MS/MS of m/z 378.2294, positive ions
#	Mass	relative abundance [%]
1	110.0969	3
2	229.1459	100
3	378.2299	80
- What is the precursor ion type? [M+H]+
- Which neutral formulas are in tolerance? C22H27N5O (+1.5 ppm), C21H32ClN3O (-3.4 ppm), C15H32N5O4P (+7.8 ppm); 32 CHNOPSFCl formulas within 10 ppm
- State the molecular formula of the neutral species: C22H27N5O
- Fragment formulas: 229.1459 C13H17N4+
- What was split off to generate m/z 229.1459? C9H11NO
- So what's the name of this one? N-(3,5-dimethylphenyl)-2-(4-{[1,2,4]triazolo[4,3-a]pyridin-3-yl}piperidin-1-yl)propanamide
- Connectivity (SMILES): Cc1cc(C)cc(NC(=O)C(C)N2CCC(c3nnc4ccccn34)CC2)c1
- MS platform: Bruker timsTOF Pro 2
- Which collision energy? 20 eV
- CCS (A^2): 199.9
